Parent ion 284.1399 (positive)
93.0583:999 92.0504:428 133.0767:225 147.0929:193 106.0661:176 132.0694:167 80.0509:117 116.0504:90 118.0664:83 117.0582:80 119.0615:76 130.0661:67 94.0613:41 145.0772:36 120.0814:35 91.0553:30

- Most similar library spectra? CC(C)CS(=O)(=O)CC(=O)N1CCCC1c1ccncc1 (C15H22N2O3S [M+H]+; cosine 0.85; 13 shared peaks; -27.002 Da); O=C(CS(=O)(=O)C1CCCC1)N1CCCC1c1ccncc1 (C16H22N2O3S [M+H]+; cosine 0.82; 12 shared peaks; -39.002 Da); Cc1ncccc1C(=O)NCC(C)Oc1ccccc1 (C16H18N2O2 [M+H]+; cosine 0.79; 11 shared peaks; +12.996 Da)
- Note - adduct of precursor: [M+H]+
- Monoisotopic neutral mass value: 283.1321
- Formula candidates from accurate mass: C8H19ClFN7O (+0.9 ppm), C7H19FN7O2P (+1.5 ppm), C16H17N3O2 (+1.9 ppm), C11H18ClN7 (+5.0 ppm), C11H23FNO4P (-7.9 ppm); 21 CHNOPSFCl formulas within 10 ppm
- Give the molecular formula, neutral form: C16H17N3O2
- Deduced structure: Cc1ccc(NCc2cccnc2)cc1N1CCOC1=O
- Instrument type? Bruker timsTOF Pro 2
- Energy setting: 60 eV
- Collision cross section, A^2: 160.8
